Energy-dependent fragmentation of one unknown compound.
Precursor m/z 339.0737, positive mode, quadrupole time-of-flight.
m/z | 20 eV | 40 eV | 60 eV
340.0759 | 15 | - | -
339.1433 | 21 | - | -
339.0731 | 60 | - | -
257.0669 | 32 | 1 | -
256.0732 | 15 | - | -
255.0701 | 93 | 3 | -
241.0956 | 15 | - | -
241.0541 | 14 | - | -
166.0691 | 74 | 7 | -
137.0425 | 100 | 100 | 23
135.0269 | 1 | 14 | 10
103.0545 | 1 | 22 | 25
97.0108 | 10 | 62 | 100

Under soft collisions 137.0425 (C8H9S+) leads; under hard collisions 97.0108 (C5H5S+) leads.
adduct: [M+H]+
formula: C16H16ClFN2OS
smiles: O=C(CN1CCCC1c1cccs1)Nc1ccc(F)cc1Cl
